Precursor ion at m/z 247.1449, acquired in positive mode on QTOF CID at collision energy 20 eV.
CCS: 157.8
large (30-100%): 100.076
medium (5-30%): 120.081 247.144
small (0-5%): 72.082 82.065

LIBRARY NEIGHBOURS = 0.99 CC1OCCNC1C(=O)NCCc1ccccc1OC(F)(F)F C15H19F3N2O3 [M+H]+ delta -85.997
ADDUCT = [M+H]+
NEUTRAL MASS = 246.1368
FORMULA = C14H18N2O2
PRECURSOR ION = C14H19N2O2+
SMILES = CC1OCCNC1C(=O)N1CCc2ccccc21
